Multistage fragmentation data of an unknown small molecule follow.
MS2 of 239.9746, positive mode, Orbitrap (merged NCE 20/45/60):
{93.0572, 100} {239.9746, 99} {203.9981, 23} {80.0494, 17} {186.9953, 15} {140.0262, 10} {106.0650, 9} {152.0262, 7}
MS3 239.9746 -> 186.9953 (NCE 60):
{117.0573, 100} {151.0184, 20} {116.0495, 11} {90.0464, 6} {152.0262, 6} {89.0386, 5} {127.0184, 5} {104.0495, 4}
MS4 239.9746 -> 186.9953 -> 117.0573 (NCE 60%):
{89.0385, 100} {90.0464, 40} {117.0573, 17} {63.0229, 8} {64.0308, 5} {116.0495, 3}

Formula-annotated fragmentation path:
C8H9Cl3NO+ -(ClH2O)-> C8H7Cl2N+
The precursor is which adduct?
[M+H]+
State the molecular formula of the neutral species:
C8H8Cl3NO
What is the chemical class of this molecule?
Organoheterocyclic compounds / Pyridines and derivatives
Molecular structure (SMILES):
OC(Cc1ccncc1)C(Cl)(Cl)Cl
State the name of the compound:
PETCM
